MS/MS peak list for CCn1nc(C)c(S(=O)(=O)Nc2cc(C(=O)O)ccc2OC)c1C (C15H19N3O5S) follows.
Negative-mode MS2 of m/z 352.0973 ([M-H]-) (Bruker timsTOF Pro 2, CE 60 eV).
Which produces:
77.9658 = 4 NO2S- / 78.9727 = 2 HNO2S- / 92.0521 = 2 C6H6N- / 94.0536 = 19 C5H6N2- / 95.0617 = 22 C5H7N2- / 106.0300 = 20 C6H4NO- / 107.0616 = 11 C6H7N2- / 118.0309 = 3 C7H4NO- / 121.0778 = 2 C7H9N2- / 122.0245 = 3 C6H4NO2- / 122.0839 = 6 / 123.0931 = 100 C7H11N2- / 158.0150 = 5 / 173.0253 = 3 / 187.0550 = 9 C7H11N2O2S-
CCS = 177.4
